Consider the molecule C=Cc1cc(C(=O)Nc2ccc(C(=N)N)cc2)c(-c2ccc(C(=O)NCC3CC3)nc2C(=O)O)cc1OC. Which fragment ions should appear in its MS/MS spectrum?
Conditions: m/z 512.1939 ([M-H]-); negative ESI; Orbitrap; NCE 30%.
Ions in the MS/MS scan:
strong (>30%): 468.2021 [C27H26N5O3-]
medium (5-30%): 307.1437 [C19H19N2O2-] 160.0508 [C8H6N3O-] 134.0717 [C7H8N3-]
weak (<5%): 452.1709 [C26H22N5O3-] 333.1226 [C20H17N2O3-] 254.0811 [C15H12NO3-]
